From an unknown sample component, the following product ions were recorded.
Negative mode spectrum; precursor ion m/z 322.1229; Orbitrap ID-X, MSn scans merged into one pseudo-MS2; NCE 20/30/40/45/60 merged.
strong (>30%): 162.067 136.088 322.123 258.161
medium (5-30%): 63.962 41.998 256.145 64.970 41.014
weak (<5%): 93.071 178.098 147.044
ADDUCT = [M-H]-
FORMULA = C15H21N3O3S
SMILES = Cc1c(NC(=O)C2CC23CCS(=O)(=O)CC3)n[nH]c1C1CC1
